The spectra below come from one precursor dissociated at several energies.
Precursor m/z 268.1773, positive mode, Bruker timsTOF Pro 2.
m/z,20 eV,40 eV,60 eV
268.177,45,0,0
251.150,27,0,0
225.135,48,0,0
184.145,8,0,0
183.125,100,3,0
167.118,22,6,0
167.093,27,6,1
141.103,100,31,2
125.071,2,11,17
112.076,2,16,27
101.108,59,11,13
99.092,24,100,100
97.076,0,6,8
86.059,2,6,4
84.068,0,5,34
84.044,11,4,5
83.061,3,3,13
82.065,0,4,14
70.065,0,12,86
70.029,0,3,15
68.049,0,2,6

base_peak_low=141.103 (C7H13N2O+); base_peak_high=99.092 (C5H11N2+)
{"adduct": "[M+H]+", "fragments": "251.150 C12H19N4O2+; 225.135 C10H17N4O2+; 183.125 C8H15N4O+; 167.118 C9H15N2O+; 167.093 C7H11N4O+; 141.103 C7H13N2O+; 125.071 C6H9N2O+; 112.076 C6H10NO+", "formula": "C12H21N5O2", "smiles": "n1oc(C)nc1CN1CCN(C(=O)CC(C)N)CC1"}
